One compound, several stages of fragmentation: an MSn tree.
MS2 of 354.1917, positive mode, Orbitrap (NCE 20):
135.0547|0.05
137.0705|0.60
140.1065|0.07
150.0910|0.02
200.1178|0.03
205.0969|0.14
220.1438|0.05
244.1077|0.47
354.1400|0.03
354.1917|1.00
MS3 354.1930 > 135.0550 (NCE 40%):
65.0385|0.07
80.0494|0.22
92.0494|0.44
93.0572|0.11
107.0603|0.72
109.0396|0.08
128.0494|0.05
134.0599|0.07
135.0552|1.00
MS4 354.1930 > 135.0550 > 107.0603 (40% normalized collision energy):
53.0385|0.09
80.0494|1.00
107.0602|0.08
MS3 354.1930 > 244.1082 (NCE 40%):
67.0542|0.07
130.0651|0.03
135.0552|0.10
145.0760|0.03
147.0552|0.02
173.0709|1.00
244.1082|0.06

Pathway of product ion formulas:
C19H24N5O2+ -(C12H17N3O)-> C7H7N2O+ -(CO)-> C6H7N2+
C19H24N5O2+ -(C6H10N2)-> C13H14N3O2+
How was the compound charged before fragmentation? [M+H]+
Formula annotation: C19H23N5O2
Write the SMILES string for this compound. CCn1nc(C)cc1C(=O)N1CCC(n2c(=O)[nH]c3ccccc32)CC1
